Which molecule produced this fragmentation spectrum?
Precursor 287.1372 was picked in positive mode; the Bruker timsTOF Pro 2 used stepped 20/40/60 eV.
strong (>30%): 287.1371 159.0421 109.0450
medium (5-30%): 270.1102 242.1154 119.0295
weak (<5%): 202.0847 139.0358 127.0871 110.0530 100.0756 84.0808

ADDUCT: [M+H]+
NEUTRAL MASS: 286.1293
PRECURSOR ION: C14H18F3N2O+
FRAGMENTS: 270.1102 C14H15F3NO+; 242.1154 C13H15F3N+; 159.0421 C8H6F3+; 119.0295 C8H4F+; 109.0450 C7H6F+
NEUTRAL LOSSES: H3N (ammonia) to 270.1102, CH3NO (formamide (or NH3 + CO)) to 242.1154
DIAGNOSTIC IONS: 84.0808 = tetrahydropyridinium (piperidine type)
FORMULA: C14H17F3N2O
RDBE: 6
GROUPS: amide, tertiary amine, benzene ring, piperidine, trifluoromethyl
SMILES: NC(=O)C1CCCN(Cc2cccc(C(F)(F)F)c2)C1
